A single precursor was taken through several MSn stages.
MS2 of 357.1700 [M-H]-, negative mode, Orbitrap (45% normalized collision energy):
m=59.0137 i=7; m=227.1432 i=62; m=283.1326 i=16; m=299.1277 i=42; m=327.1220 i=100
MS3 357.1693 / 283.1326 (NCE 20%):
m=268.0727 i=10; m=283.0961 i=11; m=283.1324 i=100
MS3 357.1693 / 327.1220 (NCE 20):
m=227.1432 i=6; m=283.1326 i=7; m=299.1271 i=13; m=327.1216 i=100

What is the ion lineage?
C21H25O5-, minus C3H6O2 gives C18H19O3-
C21H25O5-, minus C2H6 gives C19H19O5-
Q: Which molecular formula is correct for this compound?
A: C21H26O5
Q: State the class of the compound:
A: Phenylpropanoids and polyketides > Diarylheptanoids > Cyclic diarylheptanoids
Q: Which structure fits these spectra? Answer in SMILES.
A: COc1c2cc(c(O)c1OC)-c1cc(ccc1O)CCC(O)CCCC2
